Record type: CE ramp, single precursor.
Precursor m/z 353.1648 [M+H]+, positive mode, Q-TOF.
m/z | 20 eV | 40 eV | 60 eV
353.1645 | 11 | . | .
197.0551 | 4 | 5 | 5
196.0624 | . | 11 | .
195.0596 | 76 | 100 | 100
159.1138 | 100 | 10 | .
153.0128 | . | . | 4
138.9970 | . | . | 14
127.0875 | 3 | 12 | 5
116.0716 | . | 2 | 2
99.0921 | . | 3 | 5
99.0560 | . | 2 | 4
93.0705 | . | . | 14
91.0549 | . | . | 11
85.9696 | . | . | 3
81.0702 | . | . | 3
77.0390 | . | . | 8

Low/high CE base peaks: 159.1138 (C7H15N2O2+) / 195.0596 (C9H11N2OS+).
Which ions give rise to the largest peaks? 195.0596 C9H11N2OS+; 159.1138 C7H15N2O2+; 138.9970 C5H3N2OS+; 127.0875 C6H11N2O+. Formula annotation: C16H24N4O3S. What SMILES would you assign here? COC(=O)N1CCCN(C(=O)Nc2nc3c(s2)CCCCC3)CC1.
